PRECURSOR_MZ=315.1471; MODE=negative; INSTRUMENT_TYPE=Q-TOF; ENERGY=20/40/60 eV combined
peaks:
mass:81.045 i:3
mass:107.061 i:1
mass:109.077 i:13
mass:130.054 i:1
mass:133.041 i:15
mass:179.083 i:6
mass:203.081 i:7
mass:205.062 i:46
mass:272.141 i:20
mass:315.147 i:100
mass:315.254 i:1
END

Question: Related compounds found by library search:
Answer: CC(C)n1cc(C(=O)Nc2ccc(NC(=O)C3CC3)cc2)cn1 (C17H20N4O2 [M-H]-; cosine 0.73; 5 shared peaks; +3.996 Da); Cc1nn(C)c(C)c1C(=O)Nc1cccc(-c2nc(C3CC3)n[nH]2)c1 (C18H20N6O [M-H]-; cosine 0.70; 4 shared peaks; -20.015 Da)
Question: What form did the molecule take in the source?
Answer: [M-H]-
Question: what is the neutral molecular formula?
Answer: C16H20N4O3
Question: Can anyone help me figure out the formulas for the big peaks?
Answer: 205.062 C10H9N2O3-; 179.083 C9H11N2O2-; 133.041 C7H5N2O-; 109.077 C6H9N2-
Question: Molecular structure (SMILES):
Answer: CCCc1cc(C(=O)Nc2ccc(NC(=O)COC)cc2)[nH]n1
